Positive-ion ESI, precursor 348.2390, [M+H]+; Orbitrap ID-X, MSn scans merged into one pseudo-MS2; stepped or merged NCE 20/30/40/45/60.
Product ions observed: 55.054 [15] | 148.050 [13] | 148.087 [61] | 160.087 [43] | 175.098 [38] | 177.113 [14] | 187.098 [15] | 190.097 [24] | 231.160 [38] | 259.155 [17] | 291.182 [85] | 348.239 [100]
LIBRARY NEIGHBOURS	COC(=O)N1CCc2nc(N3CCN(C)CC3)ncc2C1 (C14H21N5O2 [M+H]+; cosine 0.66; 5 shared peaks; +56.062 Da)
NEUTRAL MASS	347.2321
CANDIDATE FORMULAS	C18H37NOS2 (+0.2 ppm), C18H29N5O2 (-1.2 ppm), C13H29F4N5O (+2.6 ppm), C17H33NO6 (+2.7 ppm); 6 CHNOPSFCl formulas within 5 ppm
FORMULA	C18H29N5O2
PRECURSOR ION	C18H30N5O2+
GROUPS	amide, methoxy, tertiary amine, piperazine, pyrimidine
SMILES	CCC(C)(OC)C(=O)N1CCc2nc(N3CCN(C)CC3)ncc2C1
